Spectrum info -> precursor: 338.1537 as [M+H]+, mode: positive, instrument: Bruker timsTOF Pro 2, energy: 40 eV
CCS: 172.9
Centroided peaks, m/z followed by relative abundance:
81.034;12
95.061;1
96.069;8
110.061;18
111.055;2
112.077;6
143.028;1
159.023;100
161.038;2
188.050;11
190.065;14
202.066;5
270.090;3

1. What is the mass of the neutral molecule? 337.1460
2. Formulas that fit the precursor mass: C16H23N3O3S (+1.2 ppm), C15H26Cl2FN3 (-7.0 ppm), C14H22F3N3OS (+8.5 ppm); 46 CHNOPSFCl formulas within 10 ppm
3. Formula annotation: C16H23N3O3S
4. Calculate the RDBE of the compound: 7
5. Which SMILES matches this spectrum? Cc1nn(C2CCCC2)c(C)c1S(=O)(=O)N(C)Cc1ccco1
